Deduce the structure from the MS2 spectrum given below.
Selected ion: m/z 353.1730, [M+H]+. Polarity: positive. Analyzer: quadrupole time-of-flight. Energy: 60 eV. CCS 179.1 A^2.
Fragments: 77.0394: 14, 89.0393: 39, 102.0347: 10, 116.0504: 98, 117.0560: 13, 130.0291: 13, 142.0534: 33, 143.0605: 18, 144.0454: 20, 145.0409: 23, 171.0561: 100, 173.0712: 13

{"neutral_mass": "352.1648", "precursor_ion": "C18H21N6O2+", "fragments": "171.0561 C10H7N2O+, 143.0605 C9H7N2+, 142.0534 C9H6N2+", "diagnostic_ions": "77.0394 = phenyl", "formula": "C18H20N6O2", "rdbe": "12", "groups": "amide; methoxy; benzene ring; pyrrolidine; pyrazole", "smiles": "COC1CN(C(=O)c2ccnn2-c2ccccc2)CC1c1cn(C)nn1"}
